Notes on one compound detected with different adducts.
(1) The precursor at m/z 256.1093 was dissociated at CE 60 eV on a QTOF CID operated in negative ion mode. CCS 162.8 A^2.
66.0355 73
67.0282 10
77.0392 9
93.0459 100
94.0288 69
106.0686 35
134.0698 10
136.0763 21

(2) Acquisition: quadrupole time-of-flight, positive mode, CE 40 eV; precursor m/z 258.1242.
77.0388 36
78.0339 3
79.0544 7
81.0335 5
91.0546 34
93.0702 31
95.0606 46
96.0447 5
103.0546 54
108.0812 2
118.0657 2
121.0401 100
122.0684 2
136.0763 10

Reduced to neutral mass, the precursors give 257.1166 from 256.1093 as [M-H]-; 257.1169 from 258.1242 as [M+H]+.
{"formula": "C14H15N3O2", "fragments": "from the [M-H]- precursor, 136.0763 C8H10NO-, 94.0288 C5H4NO-, 93.0459 C5H5N2-, 67.0282 C3H3N2-, 66.0355 C4H4N-", "name": "2-(furan-2-yl)-N-(pyridin-4-yl)pyrrolidine-1-carboxamide", "smiles": "O=C(Nc1ccncc1)N1CCCC1c1ccco1"}
